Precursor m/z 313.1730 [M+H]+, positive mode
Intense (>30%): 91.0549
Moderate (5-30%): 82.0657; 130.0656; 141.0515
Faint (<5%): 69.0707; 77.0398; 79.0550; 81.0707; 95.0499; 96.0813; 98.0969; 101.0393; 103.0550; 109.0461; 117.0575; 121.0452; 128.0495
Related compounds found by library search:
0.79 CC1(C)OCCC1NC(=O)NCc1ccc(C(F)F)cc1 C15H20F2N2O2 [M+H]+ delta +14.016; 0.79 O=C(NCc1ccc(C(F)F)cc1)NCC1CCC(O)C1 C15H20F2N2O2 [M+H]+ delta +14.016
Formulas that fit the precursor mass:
C17H26FO2P (+0.9 ppm), C11H28N4O2S2 (+1.1 ppm), C16H22F2N2O2 (+2.5 ppm), C16H25FN2OS (-4.6 ppm), C18H29ClS (-6.8 ppm); 27 CHNOPSFCl formulas within 10 ppm
Anyone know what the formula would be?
C16H22F2N2O2
Best-matching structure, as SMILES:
C(F)(F)C(NC(=O)N1CCC(C)(OC)CC1)c1ccccc1
Instrument:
Bruker timsTOF Pro 2
Energy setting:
60 eV
Collision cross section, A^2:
173.2
